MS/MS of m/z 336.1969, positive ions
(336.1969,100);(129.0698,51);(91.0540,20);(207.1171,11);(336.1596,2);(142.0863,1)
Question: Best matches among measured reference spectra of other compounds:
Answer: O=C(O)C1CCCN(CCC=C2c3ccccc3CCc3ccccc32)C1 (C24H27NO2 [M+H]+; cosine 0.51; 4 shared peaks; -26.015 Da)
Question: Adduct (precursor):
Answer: [M+H]+
Question: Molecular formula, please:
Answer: C22H25NO2
Question: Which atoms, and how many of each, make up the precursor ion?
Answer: C22H26NO2+
Question: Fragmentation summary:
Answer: 207.1171 C16H15+; 129.0698 C10H9+; 91.0540 C7H7+
Question: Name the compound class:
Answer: Benzene and substituted derivatives / Diphenylmethanes
Question: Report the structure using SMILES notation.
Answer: O=C(O)C1CCCN(CCC=C(c2ccccc2)c2ccccc2)C1
Question: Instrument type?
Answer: Orbitrap ID-X
Question: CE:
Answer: 20% (normalized)
